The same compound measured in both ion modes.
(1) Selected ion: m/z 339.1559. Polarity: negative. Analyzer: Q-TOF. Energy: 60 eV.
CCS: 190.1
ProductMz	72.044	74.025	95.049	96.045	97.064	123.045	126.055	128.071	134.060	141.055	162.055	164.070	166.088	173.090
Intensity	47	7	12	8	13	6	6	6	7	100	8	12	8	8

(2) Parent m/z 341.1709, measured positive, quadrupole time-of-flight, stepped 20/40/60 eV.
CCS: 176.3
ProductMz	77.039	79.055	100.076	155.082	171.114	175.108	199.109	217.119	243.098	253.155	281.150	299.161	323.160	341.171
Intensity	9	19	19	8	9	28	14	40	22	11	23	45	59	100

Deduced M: 340.1632 from 339.1559 as [M-H]-; 340.1636 from 341.1709 as [M+H]+.
formula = C16H24N2O6
fragments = from the [M-H]- precursor, 164.070 C9H10NO2-, 141.055 C7H9O3-, 97.064 C6H9O-, 95.049 C6H7O-, 72.044 C3H6NO-
smiles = CC(=O)N(CC(=O)O)CC1CN(C(=O)C2CC3CCC2O3)CCO1
name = 2-{N-[(4-{7-oxabicyclo[2.2.1]heptane-2-carbonyl}morpholin-2-yl)methyl]acetamido}acetic acid
